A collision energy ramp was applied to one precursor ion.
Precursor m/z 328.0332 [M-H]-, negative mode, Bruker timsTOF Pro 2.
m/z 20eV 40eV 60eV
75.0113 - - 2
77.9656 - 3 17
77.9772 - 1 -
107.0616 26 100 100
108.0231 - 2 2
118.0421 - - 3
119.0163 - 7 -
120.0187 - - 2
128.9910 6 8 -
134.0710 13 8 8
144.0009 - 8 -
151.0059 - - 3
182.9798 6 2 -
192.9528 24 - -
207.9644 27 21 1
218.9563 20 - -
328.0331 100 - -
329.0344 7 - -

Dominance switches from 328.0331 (C13H12ClFN3O2S-) to 107.0616 (C6H7N2-) across the collision energy range.
{"fragments": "218.9563 C7H3ClFNO2S-, 207.9644 C6H4ClFNO2S-, 192.9528 C6H3ClFO2S-, 134.0710 C7H8N3-, 107.0616 C6H7N2-, 77.9656 NO2S-", "formula": "C13H13ClFN3O2S", "smiles": "C1(C)CN(S(=O)(=O)c2cc(F)ccc2Cl)Cc2c[nH]nc21"}
